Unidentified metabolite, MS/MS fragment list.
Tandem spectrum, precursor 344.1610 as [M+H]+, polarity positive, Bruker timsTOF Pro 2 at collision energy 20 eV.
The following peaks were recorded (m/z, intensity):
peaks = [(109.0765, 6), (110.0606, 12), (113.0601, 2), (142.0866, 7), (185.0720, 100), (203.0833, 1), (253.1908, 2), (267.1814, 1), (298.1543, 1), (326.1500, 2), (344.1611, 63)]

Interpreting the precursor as [M+H]+ gives M = 344.1610 - 1.0073, i.e. 343.1537 Da.
Only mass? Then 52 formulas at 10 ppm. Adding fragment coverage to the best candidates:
C9H23FN7O4P +1.2 ppm, 100%
C18H21N3O4 +1.5 ppm, 98%
C14H25F3NO3P +3.8 ppm, 94%
C9H26N7O3PS -5.3 ppm, 98%
C16H18FN7O -5.7 ppm, 89%
Fragment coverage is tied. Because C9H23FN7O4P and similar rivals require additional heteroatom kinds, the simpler C18H21N3O4 is chosen (+1.5 ppm; RDBE 10).
Given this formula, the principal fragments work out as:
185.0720 C11H9N2O+, loss of C7H13NO3
142.0866 C7H12NO2+, loss of C11H10N2O2
110.0606 C6H8NO+, loss of C12H14N2O3
Annotation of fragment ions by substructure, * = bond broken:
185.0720 *C(=O)c1ccc2nc(C)c(C)nc2c1
110.0606 *N1CCC(*)(COC)C1
The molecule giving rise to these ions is COCC1(C(=O)O)CCN(C(=O)c2ccc3nc(C)c(C)nc3c2)C1 (C18H21N3O4).
